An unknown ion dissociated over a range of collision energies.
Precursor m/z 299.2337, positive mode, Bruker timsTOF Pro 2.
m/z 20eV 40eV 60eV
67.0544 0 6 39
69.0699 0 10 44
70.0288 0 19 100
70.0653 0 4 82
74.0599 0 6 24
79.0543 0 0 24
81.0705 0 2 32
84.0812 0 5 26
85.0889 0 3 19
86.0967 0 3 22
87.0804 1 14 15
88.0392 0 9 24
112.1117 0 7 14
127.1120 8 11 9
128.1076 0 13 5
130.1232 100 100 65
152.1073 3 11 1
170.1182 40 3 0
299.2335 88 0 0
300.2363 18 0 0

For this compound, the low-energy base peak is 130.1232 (C7H16NO+) and the high-energy base peak is 70.0288 (C3H4NO+).
Ionization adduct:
[M+H]+
From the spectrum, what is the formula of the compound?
C16H30N2O3
Tentative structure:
CCC1(C)CN(C(=O)NCCCC2CCCCO2)CCO1
